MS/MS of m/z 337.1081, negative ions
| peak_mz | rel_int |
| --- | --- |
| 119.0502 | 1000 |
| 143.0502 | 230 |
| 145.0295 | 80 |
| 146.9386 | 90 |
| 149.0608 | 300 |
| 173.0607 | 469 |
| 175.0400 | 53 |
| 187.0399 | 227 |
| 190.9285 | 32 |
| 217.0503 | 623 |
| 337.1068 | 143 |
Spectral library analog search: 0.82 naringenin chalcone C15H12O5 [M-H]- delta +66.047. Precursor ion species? [M-H]-. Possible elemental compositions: C20H18O5 (-0.1 ppm), C15H18F4O4 (+3.7 ppm), C11H23ClF3N2O2P (+4.7 ppm), C8H21F3N6OS2 (-4.9 ppm), C10H20Cl2N8O (+4.9 ppm); 41 CHNOPSFCl formulas within 5 ppm. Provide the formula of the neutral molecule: C20H18O5. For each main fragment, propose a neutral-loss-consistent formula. 217.0503 C12H9O4-, 173.0607 C11H9O2-, 149.0608 C9H9O2-, 143.0502 C10H7O-, 119.0502 C8H7O-. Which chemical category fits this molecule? Diarylheptanoids / Linear diarylheptanoids. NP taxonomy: Shikimates and Phenylpropanoids; Diarylheptanoids. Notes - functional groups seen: ketone, phenol, methoxy, benzene ring. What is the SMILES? COc1cc(C=CC(=O)CC(=O)C=Cc2ccc(O)cc2)ccc1O. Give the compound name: Demethoxycurcumin. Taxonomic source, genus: Curcuma. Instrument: Orbitrap ID-X. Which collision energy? NCE 20.
